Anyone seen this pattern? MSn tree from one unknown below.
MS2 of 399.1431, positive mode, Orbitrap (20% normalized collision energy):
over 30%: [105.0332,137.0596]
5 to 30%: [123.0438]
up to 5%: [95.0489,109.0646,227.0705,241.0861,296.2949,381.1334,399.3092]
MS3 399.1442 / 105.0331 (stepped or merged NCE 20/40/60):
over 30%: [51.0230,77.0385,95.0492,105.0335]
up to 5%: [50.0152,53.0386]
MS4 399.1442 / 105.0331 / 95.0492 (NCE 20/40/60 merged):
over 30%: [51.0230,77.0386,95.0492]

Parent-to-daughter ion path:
C22H23O7+, minus C15H18O6 gives C7H5O+
Adduct	[M+H]+
Formula	C22H22O7
Class	Benzenoids > Benzene and substituted derivatives > Benzoic acids and derivatives
Smiles	COC1C=C(COC(=O)c2ccccc2)C(O)C(OC(=O)c2ccccc2)C1O
Name	(5-benzoyloxy-4,6-dihydroxy-3-methoxycyclohexen-1-yl)methyl benzoate
